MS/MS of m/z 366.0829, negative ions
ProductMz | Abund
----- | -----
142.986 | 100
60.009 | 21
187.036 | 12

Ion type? [M+Cl]-. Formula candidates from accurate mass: C8H17F3N7O2P (+0.5 ppm), C12H21N5O2S2 (-0.5 ppm), C11H23ClFN3O3S (+0.7 ppm), C12H13N9O3 (-1.9 ppm), C9H22FN5O3S2 (-4.0 ppm); 31 CHNOPSFCl formulas within 5 ppm. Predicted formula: C12H21N5O2S2. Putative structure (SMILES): C(c1nc(CSCCNC(=C[N+](=O)[O-])NC)cs1)N(C)C. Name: Axid Ar. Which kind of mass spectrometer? Orbitrap ID-X. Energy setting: 60% (normalized).
